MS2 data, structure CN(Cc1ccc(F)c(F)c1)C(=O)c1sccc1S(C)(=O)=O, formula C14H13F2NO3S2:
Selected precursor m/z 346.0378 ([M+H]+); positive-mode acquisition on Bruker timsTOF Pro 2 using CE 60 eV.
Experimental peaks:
strong (>30%): 127.036
medium (5-30%): 101.020 107.030
weak (<5%): 126.985 188.968
